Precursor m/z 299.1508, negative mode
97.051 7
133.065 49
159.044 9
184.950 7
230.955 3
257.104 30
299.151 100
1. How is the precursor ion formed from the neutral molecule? [M-H]-
2. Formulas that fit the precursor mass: C11H21ClN8 (+1.0 ppm), C16H20N4O2 (-1.8 ppm), C11H20F4N4O (+2.5 ppm), C9H25FN6S2 (+4.9 ppm); 14 CHNOPSFCl formulas within 5 ppm
3. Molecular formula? C16H20N4O2
4. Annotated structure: CC(C)n1cnnc1CNC(=O)C1CCOc2ccccc21
5. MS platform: Orbitrap ID-X
6. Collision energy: NCE 20
